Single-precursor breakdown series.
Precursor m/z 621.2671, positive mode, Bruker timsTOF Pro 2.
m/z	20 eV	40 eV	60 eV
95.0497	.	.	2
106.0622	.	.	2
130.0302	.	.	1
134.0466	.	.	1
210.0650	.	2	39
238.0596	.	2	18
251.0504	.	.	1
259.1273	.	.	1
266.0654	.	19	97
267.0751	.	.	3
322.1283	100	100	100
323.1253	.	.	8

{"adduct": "[2M+Na]+", "fragments": "322.1283 C15H17N5NaO2+, 266.0654 C11H9N5NaO2+", "formula": "C15H17N5O2", "smiles": "COc1ccccc1-c1noc(-c2cn(C(C)(C)C)nn2)n1"}
